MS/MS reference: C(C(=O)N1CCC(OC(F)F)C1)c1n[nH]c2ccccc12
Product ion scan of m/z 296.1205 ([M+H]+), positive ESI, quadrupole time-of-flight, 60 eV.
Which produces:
131.0608,999 = C8H7N2+
104.0499,394
77.0391,386 = C6H5+
70.0656,72 = C4H8N+
103.0548,40
Ion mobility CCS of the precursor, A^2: 166.7
